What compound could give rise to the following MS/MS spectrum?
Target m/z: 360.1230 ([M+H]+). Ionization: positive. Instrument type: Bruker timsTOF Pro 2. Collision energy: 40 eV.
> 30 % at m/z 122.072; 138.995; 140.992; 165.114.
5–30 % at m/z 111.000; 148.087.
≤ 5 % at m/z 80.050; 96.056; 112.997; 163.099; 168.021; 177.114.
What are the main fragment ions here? 165.114 C8H13N4+, 148.087 C8H10N3+, 138.995 C7H4ClO+, 122.072 C6H8N3+, 111.000 C6H4Cl+. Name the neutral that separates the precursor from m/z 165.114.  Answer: C9H6ClNO2. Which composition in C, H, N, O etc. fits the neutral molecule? C17H18ClN5O2. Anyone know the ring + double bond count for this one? 11. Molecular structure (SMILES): O=C(NCC(=O)N1CCN(c2ncccn2)CC1)c1ccccc1Cl.
